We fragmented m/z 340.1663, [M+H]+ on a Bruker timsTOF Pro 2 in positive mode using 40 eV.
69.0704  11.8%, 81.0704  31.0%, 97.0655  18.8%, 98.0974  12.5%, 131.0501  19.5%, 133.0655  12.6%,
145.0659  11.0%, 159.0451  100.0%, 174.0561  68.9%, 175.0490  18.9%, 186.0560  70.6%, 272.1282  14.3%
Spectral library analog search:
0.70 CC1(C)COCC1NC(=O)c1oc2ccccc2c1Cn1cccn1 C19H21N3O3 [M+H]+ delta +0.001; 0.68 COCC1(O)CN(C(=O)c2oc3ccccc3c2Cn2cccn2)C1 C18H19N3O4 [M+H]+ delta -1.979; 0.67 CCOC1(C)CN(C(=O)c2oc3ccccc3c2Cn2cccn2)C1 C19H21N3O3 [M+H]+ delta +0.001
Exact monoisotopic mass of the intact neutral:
339.1583
Assigned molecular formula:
C19H21N3O3
Major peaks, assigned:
186.0560 C11H8NO2+, 174.0561 C10H8NO2+, 159.0451 C10H7O2+, 131.0501 C9H7O+, 81.0704 C6H9+
Lost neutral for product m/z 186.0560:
C8H14N2O
Which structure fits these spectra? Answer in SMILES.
C1CCC(O)C1CNC(=O)c1oc2ccccc2c1Cn1cccn1
